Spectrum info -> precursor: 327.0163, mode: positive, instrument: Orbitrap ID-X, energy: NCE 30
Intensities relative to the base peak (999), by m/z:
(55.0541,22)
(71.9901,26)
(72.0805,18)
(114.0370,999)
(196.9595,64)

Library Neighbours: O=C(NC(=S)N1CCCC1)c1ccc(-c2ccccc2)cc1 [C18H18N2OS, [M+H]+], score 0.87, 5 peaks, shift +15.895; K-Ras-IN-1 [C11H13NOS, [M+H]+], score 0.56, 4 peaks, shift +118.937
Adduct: [M+H]+
Neutral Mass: 326.0088
Formula: C13H15BrN2OS
Fragments: 196.9595 C8H6BrO+; 114.0370 C5H8NS+
Smiles: Cc1ccc(C(=O)NC(=S)N2CCCC2)cc1Br
